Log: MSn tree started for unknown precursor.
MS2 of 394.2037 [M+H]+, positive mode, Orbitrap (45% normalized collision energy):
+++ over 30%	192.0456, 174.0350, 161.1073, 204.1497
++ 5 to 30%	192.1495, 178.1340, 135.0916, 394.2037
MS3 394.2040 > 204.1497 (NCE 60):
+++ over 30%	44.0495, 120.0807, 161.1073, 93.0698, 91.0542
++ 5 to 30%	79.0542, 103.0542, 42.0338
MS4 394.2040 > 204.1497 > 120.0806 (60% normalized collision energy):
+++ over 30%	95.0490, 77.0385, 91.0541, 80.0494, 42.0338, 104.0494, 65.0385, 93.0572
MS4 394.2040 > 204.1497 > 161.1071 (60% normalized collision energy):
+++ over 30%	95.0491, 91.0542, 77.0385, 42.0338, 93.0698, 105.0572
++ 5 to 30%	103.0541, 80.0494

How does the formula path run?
C22H25FN5O+ -(C10H7FN2O)-> C12H18N3+ -(C4H8N2)-> C8H10N+
C22H25FN5O+ -(C10H7FN2O)-> C12H18N3+ -(C2H5N)-> C10H13N2+
{"formula": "C22H24FN5O", "smiles": "Cc1nc(C2CCN(C(=O)c3cc(F)cc4cccnc34)CC2)c2n1CCNC2"}
